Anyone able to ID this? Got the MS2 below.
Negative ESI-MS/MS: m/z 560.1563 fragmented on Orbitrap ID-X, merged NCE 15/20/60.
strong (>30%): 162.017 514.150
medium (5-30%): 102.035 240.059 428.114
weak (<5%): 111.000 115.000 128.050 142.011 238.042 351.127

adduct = [M+HCOO]-
formula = C27H25ClF3N3O2
smiles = CC(NC(=O)C(C)(C)Oc1ccc(C(F)(F)F)cn1)C(Cc1ccc(Cl)cc1)c1cccc(C#N)c1
